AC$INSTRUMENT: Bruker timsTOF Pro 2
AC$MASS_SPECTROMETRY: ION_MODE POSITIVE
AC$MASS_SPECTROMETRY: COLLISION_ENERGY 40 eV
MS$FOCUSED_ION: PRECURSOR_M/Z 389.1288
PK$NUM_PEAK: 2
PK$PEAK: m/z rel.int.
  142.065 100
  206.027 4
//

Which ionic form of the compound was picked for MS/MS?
[M+H]+
Formula:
C18H20N4O4S
Which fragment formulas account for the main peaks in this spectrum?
206.027 C10H8NO2S+; 142.065 C10H8N+
Structural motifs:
sulfonamide, benzene ring, pyridine
Can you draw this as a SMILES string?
Cc1noc(C2CCC(CNS(=O)(=O)Cc3cccc4cccnc34)O2)n1
